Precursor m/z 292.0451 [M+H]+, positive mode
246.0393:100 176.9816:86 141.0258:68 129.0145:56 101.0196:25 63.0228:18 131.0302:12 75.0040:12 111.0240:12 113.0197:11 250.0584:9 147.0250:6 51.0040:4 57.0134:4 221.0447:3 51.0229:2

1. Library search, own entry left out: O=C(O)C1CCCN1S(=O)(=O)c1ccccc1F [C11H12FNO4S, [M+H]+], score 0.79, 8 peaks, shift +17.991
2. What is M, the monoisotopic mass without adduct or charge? 291.0377
3. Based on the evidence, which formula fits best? C11H11F2NO4S
4. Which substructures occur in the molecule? carboxylic acid; sulfonamide; benzene ring; pyrrolidine; aryl fluoride
5. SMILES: O=C(O)C1CCCN1S(=O)(=O)c1c(F)cccc1F
6. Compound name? (2R)-1-(2,6-difluorobenzenesulfonyl)pyrrolidine-2-carboxylic acid
7. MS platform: Orbitrap ID-X, MSn scans merged into one pseudo-MS2
8. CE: merged NCE 15/20/40/60
